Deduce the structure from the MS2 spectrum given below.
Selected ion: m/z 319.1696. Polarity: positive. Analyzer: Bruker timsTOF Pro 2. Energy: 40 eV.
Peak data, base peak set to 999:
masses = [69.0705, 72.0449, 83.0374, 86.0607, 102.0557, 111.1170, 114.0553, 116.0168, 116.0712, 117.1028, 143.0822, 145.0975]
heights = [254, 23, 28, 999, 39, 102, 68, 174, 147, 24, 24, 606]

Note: [M+H]+ assumed; M = 319.1696 - 1.0073 = 318.1623 Da.
There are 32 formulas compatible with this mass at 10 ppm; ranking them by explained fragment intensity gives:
C14H26N2O4S +3.1 ppm, 100%
C10H25F2N4O3P -2.9 ppm, 96%
C9H21F3N6O3 -1.3 ppm, 95%
The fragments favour C14H26N2O4S (+3.1 ppm; RDBE 3).
Fragment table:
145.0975 C6H13N2O2+, loss of C8H14O2S
116.0712 C5H10NO2+, loss of C9H17NO2S
116.0168 C4H6NOS+, loss of C10H21NO3
114.0553 C5H8NO2+, loss of C9H19NO2S
111.1170 C8H15+, loss of C6H12N2O4S
102.0557 C4H8NO2+, loss of C10H19NO2S
86.0607 C4H8NO+, loss of C10H19NO3S
69.0705 C5H9+, loss of C9H18N2O4S
Fragmentation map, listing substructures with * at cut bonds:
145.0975 *N1CCOC(C(=O)NC)C1
111.1170 *C1CC(C)CC(C)C1
69.0705 *C(C)CC(*)C
The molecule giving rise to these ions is CNC(=O)C1CN(S(=O)(=O)C2CC(C)CC(C)C2)CCO1 (C14H26N2O4S).
